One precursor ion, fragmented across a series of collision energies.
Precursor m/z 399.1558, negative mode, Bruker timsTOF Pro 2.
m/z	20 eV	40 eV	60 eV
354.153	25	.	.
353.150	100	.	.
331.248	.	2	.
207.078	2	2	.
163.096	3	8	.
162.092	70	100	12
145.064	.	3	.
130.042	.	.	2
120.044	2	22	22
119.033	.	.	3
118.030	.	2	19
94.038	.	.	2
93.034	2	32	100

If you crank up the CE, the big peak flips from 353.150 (C20H21N2O4-) to 93.034 (C6H5O-).
{"adduct": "[M+HCOO]-", "fragments": "353.150 C20H21N2O4-; 162.092 C10H12NO-; 120.044 C7H6NO-; 118.030 C7H4NO-; 93.034 C6H5O-", "formula": "C20H22N2O4", "smiles": "COC(=O)c1cccc(CNC(=O)NC2CC(C)Oc3ccccc32)c1"}
